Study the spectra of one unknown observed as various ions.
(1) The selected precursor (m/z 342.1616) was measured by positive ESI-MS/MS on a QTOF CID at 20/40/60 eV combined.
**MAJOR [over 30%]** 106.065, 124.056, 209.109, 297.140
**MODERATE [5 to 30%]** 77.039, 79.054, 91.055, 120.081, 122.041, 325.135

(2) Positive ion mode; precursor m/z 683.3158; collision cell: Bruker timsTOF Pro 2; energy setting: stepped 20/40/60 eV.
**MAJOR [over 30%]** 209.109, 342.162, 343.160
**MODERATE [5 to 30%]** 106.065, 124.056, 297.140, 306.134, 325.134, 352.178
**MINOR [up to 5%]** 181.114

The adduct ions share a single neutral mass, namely 341.1543 from 342.1616 as [M+H]+, 341.1543 from 683.3158 as [2M+H]+.
formula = C19H20FN3O2
fragments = from the [2M+H]+ precursor, 325.134 C19H18FN2O2+; 297.140 C18H18FN2O+; 209.109 C11H14FN2O+; 124.056 C7H7FN+; 106.065 C7H8N+
smiles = CN(C(=O)C(N)c1ccccc1)C1CCN(c2ccccc2F)C1=O
